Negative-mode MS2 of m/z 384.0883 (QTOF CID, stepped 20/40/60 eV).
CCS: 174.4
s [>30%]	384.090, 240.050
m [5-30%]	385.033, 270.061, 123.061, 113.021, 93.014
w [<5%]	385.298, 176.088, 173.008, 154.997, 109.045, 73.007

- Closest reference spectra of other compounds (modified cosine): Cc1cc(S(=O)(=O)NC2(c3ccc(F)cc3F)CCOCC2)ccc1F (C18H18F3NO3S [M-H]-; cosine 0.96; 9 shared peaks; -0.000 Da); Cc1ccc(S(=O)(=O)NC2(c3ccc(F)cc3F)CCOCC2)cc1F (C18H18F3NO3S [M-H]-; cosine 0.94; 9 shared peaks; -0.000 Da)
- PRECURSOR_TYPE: [M-H]-
- Formulas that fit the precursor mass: C18H18F3NO3S (-1.0 ppm), C15H26Cl2NO4P (-5.4 ppm), C19H11N7O3 (+8.4 ppm); 148 CHNOPSFCl formulas within 10 ppm
- Write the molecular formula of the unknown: C18H18F3NO3S
- Structure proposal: Cc1cc(F)ccc1S(=O)(=O)NC1(c2ccc(F)cc2F)CCOCC1
